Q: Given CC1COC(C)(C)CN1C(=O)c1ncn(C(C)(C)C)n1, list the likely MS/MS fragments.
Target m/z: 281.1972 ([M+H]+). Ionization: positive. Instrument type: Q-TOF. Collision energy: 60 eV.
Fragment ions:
strong (>30%): 96.020
medium (5-30%): 95.036 122.072
weak (<5%): 69.009 70.041 95.061 149.083 150.067
Collision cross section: 166.2
